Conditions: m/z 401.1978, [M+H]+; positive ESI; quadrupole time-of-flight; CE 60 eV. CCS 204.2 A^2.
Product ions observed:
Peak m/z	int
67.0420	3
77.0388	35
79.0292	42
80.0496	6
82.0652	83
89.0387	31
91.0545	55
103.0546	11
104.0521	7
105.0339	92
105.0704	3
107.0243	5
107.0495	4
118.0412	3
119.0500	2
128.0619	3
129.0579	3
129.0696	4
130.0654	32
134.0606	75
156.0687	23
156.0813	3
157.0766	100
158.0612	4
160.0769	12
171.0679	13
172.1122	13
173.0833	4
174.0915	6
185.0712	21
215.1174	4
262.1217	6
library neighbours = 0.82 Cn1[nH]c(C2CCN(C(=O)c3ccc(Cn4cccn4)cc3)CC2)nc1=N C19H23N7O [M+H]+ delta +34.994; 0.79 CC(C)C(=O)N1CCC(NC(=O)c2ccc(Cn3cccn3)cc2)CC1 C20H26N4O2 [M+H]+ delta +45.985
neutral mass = 400.1899
formula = C24H24N4O2
fragments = 157.0766 C10H9N2+, 134.0606 C8H8NO+, 105.0339 C7H5O+, 91.0545 C7H7+, 82.0652 C5H8N+
diagnostic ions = 105.0339 = benzoyl; 91.0545 = benzyl/tropylium; 77.0388 = phenyl
smiles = Cc1cccc2nc(C3CCN(C(=O)c4ccc(Cn5cccn5)cc4)CC3)oc12
